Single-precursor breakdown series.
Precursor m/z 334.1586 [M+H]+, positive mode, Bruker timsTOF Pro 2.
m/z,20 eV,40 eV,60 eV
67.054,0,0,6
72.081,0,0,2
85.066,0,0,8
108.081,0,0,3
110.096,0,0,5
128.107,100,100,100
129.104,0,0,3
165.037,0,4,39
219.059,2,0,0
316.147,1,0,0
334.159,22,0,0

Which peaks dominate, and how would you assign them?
128.107 C7H14NO+
Molecular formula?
C17H23N3O2S
Structure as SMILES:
CN(Cc1nnc(-c2cc3c(s2)CCCC3)o1)CC1CC(O)C1
